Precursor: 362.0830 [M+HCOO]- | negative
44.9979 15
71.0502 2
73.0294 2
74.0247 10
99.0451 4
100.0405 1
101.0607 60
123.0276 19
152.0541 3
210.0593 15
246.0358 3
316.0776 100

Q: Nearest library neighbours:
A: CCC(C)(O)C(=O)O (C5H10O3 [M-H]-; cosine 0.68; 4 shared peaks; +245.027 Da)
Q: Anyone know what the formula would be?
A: C14H20ClNO3S
Q: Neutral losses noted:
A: CH2O2 (formic acid from the adduct) to 316.0776
Q: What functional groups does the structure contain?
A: amide, alcohol, thiophene, aryl chloride
Q: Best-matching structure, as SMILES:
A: C1CC(O)(C(O)C(=O)NCCCCc2ccc(Cl)s2)C1
Q: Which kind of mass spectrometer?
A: Orbitrap ID-X, MSn scans merged into one pseudo-MS2
Q: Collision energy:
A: stepped or merged NCE 15/20/40/60
